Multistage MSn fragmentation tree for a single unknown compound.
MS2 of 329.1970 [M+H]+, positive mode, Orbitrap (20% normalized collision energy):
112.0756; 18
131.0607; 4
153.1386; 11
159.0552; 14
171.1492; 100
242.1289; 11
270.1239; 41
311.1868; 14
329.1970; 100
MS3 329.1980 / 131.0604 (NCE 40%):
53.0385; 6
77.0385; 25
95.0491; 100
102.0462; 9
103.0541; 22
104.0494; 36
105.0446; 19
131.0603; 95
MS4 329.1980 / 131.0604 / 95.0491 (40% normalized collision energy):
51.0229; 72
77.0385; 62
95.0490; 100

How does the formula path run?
C18H25N4O2+, minus C10H18N2O2 gives C8H7N2+
{"formula": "C18H24N4O2", "smiles": "CCCNC(=O)C1CCCN(C(=O)Cc2ccc3cn[nH]c3c2)C1"}
